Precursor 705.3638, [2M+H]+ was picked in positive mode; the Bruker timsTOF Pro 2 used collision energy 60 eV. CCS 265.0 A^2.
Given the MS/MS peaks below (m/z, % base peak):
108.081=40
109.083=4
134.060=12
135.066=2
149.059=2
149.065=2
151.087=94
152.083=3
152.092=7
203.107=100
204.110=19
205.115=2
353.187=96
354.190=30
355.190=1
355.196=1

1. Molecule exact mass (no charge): 352.1787
2. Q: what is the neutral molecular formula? C21H24N2O3
3. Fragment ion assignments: 353.187 C21H25N2O3+, 203.107 C13H15O2+, 151.087 C8H11N2O+, 134.060 C8H8NO+, 108.081 C7H10N+
4. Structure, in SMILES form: C1CCCC1(NC(=O)Cc1ccncc1C)c1ccc2c(c1)OCCO2
